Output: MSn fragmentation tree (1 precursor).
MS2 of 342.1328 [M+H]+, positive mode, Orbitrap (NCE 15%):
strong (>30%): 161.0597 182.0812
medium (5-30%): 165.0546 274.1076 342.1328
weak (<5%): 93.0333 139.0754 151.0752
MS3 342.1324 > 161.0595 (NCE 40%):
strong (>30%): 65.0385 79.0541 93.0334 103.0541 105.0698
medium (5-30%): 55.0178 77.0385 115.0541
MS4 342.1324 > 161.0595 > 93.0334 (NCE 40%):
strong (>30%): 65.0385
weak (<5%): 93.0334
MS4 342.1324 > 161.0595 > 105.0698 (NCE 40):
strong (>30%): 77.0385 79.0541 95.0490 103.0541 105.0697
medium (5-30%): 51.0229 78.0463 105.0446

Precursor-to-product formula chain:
C19H20NO5+ -(C9H11NO3)-> C10H9O2+ -(C4H4O)-> C6H5O+
C19H20NO5+ -(C9H11NO3)-> C10H9O2+ -(C2O2)-> C8H9+
Elemental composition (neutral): C19H19NO5. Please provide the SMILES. COc1cc(OC)cc(C(=O)NCC(c2ccco2)c2ccco2)c1.
